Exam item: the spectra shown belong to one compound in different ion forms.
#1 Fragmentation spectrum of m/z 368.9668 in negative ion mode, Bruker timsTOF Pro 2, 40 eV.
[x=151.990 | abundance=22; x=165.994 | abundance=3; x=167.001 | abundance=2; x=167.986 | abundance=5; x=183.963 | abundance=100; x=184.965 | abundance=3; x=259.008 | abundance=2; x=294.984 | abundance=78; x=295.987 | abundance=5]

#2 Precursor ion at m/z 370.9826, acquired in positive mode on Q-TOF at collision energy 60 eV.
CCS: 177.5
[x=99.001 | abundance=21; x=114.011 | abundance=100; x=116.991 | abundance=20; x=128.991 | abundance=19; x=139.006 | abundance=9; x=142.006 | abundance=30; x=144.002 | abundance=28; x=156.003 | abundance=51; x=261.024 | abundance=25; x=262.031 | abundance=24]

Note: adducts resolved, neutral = 369.9741 from 368.9668 as [M-H]-, 369.9753 from 370.9826 as [M+H]+.
Formula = C15H9Cl2FN2O2S
Fragments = from the [M-H]- precursor, 183.963 C7H3ClNOS-, 151.990 C7H3ClNO-
Smiles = O=C(CSc1nc2cc(Cl)ccc2o1)Nc1ccc(F)cc1Cl
